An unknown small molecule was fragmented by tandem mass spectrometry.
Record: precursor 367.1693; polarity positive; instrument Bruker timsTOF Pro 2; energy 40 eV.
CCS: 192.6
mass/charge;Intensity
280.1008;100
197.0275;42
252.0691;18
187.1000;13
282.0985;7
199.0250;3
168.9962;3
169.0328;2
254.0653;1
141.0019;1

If [M+H]+ is correct, the neutral compound is 367.1693 - 1.0073 = 366.1620 Da.
Mass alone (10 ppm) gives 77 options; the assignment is C18H26N2O4S, error +1.9 ppm, RDBE 7.
My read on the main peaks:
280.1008 C14H18NO3S+, loss of morpholine (C4H9NO)
252.0691 C12H14NO3S+, loss of C6H13NO
197.0275 C9H9O3S+, loss of C9H18N2O
187.1000 C12H13NO+, loss of C6H14NO3S
Here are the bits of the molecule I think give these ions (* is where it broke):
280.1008 *CC1CCCN1C(=O)c1cccc(S(=O)(=O)CC)c1
197.0275 *C(=O)c1cccc(S(=O)(=O)CC)c1
187.1000 *CC1CCCN1C(=O)c1cccc(*)c1
Candidate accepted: CCS(=O)(=O)c1cccc(C(=O)N2CCCC2CN2CCOCC2)c1, C18H26N2O4S.
